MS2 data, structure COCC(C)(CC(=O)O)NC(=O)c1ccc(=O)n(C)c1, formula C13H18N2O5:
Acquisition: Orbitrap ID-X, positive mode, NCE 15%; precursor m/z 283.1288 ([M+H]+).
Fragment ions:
n	m/e	relative abundance	Ion
1	88.076	4	C4H10NO+
2	136.039	11	C7H6NO2+
3	154.050	5	C7H8NO3+
4	251.103	3	C12H15N2O4+
5	265.118	2	C13H17N2O4+
6	283.129	100	C13H19N2O5+
